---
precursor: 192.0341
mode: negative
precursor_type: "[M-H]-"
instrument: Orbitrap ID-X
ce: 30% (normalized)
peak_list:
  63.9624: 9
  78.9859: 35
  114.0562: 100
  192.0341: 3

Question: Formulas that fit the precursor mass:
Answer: C5H9FN3O2P (-1.4 ppm), C6H9ClFN3O (-2.3 ppm), C6H11NO4S (+2.6 ppm), C9H8ClN3 (+3.6 ppm), C7H7N5S (-4.4 ppm)
Question: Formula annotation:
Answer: C6H11NO4S
Question: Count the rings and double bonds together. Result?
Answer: 2
Question: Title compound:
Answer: 1-(methylsulfonyl)pyrrolidine-2-carboxylic acid
Question: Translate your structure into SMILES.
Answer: CS(=O)(=O)N1CCCC1C(=O)O
